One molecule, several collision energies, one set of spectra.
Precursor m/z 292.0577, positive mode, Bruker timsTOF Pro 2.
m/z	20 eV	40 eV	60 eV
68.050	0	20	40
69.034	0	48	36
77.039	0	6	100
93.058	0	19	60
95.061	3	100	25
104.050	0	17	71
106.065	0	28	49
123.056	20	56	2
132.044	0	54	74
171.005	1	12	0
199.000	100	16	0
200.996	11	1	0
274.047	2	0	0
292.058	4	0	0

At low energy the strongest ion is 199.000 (C7H7N2OS2+), but at high energy 77.039 (C6H5+) outgrows it.
1. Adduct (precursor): [M+H]+
2. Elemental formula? C13H13N3OS2
3. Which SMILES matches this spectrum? O=C(CSc1nnc(C2CC2)s1)Nc1ccccc1
